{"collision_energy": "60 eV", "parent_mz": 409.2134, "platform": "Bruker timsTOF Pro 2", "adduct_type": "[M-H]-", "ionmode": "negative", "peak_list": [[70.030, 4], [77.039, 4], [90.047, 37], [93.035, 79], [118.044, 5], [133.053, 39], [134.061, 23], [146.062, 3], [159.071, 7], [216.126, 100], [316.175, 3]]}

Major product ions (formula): 159.071 C10H9NO-; 134.061 C8H8NO-; 133.053 C8H7NO-; 93.035 C6H5O-; 90.047 C7H6-. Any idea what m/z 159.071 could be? C10H9NO-. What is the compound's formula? C24H30N2O4. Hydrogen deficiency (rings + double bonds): 11. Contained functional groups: amide, carbamate, benzene ring, piperidine. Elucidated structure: CC(C)(C)OC(=O)N1CCC(NC(=O)c2ccc(COc3ccccc3)cc2)CC1. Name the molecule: tert-butyl 4-[4-(phenoxymethyl)benzamido]piperidine-1-carboxylate.
